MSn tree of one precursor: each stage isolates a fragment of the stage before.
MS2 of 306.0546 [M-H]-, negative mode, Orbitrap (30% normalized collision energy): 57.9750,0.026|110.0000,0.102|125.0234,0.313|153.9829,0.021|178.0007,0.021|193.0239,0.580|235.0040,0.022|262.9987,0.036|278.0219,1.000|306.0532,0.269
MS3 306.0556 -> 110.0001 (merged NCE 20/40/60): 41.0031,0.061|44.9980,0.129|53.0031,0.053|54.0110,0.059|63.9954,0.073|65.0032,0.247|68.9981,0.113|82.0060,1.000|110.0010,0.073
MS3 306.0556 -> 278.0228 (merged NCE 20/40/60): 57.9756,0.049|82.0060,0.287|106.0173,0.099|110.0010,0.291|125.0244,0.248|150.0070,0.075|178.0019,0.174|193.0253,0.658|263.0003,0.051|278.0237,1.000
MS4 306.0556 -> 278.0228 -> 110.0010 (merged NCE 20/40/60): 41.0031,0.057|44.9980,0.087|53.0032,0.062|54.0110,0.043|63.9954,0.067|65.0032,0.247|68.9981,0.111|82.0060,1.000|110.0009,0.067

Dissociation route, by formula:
C13H12N3O4S- -(C2H4)-> C11H8N3O4S- -(C6H6N3OS)-> C5H2O3-
Anyone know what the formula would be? C13H13N3O4S
Structural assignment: COc1coc(C(=O)Nc2nnc(C3CCC3)s2)cc1=O
